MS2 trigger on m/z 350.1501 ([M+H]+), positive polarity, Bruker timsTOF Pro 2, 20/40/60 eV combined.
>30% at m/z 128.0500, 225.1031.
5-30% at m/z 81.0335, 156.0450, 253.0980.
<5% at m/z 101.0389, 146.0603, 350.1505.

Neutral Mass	349.1426
Precursor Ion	C20H20N3O3+
Fragments	253.0980 C15H13N2O2+; 225.1031 C14H13N2O+; 156.0450 C10H6NO+; 128.0500 C9H6N+; 81.0335 C5H5O+
Formula	C20H19N3O3
Rdbe	13
Groups	amide, benzene ring, pyridine, pyrrolidine, furan
Smiles	C(=O)(NCc1ccco1)C1CCCN1C(=O)c1ccc2ccccc2n1
